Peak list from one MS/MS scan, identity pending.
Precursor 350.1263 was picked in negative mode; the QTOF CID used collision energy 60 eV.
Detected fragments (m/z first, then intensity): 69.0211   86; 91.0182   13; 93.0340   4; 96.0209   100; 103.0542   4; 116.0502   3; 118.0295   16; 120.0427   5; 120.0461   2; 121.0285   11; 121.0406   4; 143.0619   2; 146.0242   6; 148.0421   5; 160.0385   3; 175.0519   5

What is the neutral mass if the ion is [M-H]-? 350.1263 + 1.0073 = 351.1336 Da.
Only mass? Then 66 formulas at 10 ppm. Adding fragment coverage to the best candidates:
C18H17N5O3 +1.2 ppm, 100%
C15H18FN5O4 -2.0 ppm, 100%
C16H22N3O4P -3.5 ppm, 100%
C13H18ClN9O +3.7 ppm, 100%
C12H18N9O2P +4.2 ppm, 100%
Tie-break: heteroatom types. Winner C18H17N5O3 (+1.2 ppm, RDBE 13); runner-up C15H18FN5O4 needs more element kinds.
Explained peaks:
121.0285 C7H5O2-, loss of C11H11N5O
118.0295 C7H4NO-, loss of C11H12N4O2
96.0209 C3H2N3O-, loss of C15H14N2O2
91.0182 C6H3O-, loss of C12H13N5O2
69.0211 CHN4-, loss of C17H15NO3
Annotation: O=C(NCc1ccc2c(c1)OCO2)C(Cc1ccccc1)n1cnnn1, C18H17N5O3
